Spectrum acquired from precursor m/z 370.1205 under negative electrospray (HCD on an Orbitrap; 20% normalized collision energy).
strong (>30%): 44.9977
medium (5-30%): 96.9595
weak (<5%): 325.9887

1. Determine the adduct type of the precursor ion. [M+Cl]-
2. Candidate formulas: C16H22ClN5O (-0.6 ppm), C11H19F2N7O3 (-1.9 ppm), C11H22ClF4N5 (+3.3 ppm), C13H23ClFN5O2 (-4.0 ppm), C17H17N7O (+4.9 ppm); 21 CHNOPSFCl formulas within 5 ppm
3. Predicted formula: C16H22ClN5O
4. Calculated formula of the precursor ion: C16H22Cl2N5O-
5. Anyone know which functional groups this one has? secondary amine, benzene ring, aryl chloride
6. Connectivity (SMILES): CC(NCC1(c2ccc(Cl)cc2)CCOCC1)c1nnnn1C
